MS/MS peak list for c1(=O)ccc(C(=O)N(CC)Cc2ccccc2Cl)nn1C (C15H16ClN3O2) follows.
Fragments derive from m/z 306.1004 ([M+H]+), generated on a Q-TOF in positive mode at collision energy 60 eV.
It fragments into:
89.0390 22
99.0003 14
125.0159 100
CCS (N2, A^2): 167.2
